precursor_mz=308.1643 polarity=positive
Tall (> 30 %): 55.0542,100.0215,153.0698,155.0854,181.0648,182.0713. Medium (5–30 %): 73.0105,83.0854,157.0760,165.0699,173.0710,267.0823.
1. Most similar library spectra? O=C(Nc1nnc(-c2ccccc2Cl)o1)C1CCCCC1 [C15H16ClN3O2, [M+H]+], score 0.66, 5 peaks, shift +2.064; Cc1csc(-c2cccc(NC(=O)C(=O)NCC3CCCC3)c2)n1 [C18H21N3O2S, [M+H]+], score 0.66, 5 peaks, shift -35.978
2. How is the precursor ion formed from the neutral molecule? [M+H]+
3. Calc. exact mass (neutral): 307.1572
4. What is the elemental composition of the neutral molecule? C20H21NO2
5. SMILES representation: O=C(Cc1coc2ccc3ccccc3c12)NC1CCCCC1
6. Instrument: Orbitrap ID-X
7. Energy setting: NCE 60%
